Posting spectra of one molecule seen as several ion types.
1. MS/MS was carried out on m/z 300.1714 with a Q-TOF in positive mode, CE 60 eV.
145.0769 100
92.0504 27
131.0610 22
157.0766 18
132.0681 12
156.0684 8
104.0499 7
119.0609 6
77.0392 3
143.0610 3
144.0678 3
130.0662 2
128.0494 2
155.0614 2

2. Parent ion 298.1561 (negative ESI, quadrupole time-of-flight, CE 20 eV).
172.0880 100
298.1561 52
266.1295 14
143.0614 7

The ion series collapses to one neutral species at 299.1641 from 300.1714 as [M+H]+; 299.1634 from 298.1561 as [M-H]-.
1. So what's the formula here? C17H21N3O2
2. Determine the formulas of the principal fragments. from the [M+H]+ precursor, 157.0766 C10H9N2+; 145.0769 C9H9N2+; 132.0681 C8H8N2+; 131.0610 C8H7N2+; 92.0504 C6H6N+
3. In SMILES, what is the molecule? COC1(CC(=O)N2CC(c3nc4ccccc4[nH]3)C2)CCC1
